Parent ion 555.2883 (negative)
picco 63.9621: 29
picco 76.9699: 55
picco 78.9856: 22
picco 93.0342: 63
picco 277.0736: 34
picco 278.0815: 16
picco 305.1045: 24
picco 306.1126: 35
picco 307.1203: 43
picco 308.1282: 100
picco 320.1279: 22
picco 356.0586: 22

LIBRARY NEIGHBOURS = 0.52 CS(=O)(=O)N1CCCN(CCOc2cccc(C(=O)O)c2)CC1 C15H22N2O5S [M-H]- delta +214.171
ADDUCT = [M-H]-
NEUTRAL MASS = 556.2971
FORMULA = C31H44N2O5S
FRAGMENTS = 320.1279 C20H18NO3-, 308.1282 C19H18NO3-, 307.1203 C19H17NO3-, 306.1126 C19H16NO3-, 305.1045 C19H15NO3-, 93.0342 C6H5O-, 76.9699 CHO2S-, 63.9621 O2S-
RDBE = 11
CLASS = Organic oxygen compounds > Organooxygen compounds > Carbonyl compounds
SMILES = CCCCc1oc2ccc(NS(C)(=O)=O)cc2c1C(=O)c1ccc(OCCCN(CCCC)CCCC)cc1
NAME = Dronedarone
INSTRUMENT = Orbitrap ID-X
COLLISION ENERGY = 60% (normalized)
